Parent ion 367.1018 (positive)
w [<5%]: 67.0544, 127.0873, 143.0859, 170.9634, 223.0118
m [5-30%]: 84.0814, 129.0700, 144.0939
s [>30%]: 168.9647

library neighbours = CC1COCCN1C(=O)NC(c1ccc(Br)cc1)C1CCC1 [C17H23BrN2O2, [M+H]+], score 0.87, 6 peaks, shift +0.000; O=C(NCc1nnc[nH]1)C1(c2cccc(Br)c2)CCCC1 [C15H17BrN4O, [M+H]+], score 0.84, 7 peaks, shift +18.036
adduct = [M+H]+
formula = C17H23BrN2O2
smiles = CC1(O)CCN(C(=O)NC(c2ccc(Br)cc2)C2CCC2)C1
instrument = Bruker timsTOF Pro 2
collision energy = 40 eV
ccs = 260.5
